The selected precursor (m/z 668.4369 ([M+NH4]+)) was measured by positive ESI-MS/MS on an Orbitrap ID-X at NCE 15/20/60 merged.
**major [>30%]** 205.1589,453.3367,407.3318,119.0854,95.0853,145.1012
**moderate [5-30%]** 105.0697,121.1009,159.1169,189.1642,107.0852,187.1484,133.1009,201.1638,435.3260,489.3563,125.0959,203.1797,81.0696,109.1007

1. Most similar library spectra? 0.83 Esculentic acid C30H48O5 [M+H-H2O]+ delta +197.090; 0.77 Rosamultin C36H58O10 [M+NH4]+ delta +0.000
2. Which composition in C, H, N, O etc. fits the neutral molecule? C36H58O10
3. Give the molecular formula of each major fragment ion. 453.3367 C30H45O3+, 407.3318 C29H43O+, 205.1589 C14H21O+
4. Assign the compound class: Lipids and lipid-like molecules > Prenol lipids > Terpene glycosides
5. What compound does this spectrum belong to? Arjunglucoside II
6. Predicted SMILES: C1C=C2C3CC(C)(C)CCC3(C(=O)OC3OC(CO)C(O)C(O)C3O)CCC2(C)C2(C)CCC3C(C)(CO)C(O)C(O)CC3(C)C12
7. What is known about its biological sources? Combretum quadrangulare, Terminalia engleri, Terminalia chebula, Quercus serrata and 3 more
